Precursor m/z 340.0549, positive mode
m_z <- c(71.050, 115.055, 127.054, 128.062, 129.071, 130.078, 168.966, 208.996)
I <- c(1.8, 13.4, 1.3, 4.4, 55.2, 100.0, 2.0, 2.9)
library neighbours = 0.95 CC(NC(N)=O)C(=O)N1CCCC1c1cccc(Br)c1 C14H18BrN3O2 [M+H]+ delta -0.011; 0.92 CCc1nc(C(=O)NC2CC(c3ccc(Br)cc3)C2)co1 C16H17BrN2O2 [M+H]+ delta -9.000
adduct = [M+H]+
formula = C15H18BrNO3
fragments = 130.078 C10H10+; 129.071 C10H9+; 128.062 C10H8+; 115.055 C9H7+
smiles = O=C(NC1CC(c2ccc(Br)cc2)C1)C1(O)CCOC1
instrument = Bruker timsTOF Pro 2
collision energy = 40 eV
ccs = 179.8
